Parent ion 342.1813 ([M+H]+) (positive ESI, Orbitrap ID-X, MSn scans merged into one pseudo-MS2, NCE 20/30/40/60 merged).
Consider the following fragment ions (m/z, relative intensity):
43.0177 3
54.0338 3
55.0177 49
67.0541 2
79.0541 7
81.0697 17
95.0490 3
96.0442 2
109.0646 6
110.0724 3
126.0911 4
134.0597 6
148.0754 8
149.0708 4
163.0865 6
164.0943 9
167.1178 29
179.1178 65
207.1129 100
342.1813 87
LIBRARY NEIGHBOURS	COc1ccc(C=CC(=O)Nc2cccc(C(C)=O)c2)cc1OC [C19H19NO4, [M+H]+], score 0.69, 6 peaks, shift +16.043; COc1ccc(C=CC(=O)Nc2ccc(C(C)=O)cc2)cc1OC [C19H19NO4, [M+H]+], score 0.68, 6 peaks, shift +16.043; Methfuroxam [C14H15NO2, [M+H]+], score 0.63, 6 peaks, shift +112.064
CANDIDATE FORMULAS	C19H23N3O3 (+0.2 ppm), C12H23N9OS (-1.8 ppm), C14H23F4N3O2 (+4.1 ppm), C16H30ClF2NS (-4.5 ppm), C12H20FN9O2 (+4.8 ppm); 20 CHNOPSFCl formulas within 5 ppm
FORMULA	C19H23N3O3
FRAGMENTS	207.1129 C11H15N2O2+, 179.1178 C10H15N2O+, 167.1178 C9H15N2O+, 164.0943 C9H12N2O+, 163.0865 C9H11N2O+, 148.0754 C9H10NO+, 134.0597 C8H8NO+, 79.0541 C6H7+
SMILES	CC(=O)c1cccc(NC(=O)Cn2c(C)nc(C(C)(C)C)cc2=O)c1
